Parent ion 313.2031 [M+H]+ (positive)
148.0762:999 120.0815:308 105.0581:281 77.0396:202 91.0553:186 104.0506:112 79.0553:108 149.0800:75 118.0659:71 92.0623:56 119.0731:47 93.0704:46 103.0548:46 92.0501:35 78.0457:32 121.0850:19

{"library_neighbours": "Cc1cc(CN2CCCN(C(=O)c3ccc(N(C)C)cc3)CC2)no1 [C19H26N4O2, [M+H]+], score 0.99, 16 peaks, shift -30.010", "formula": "C18H24N4O", "rdbe": "9", "smiles": "CN(C)c1ccc(C(=O)N2CCCC(c3nccn3C)C2)cc1", "instrument": "Bruker timsTOF Pro 2", "collision_energy": "60 eV", "ccs": "177.5"}
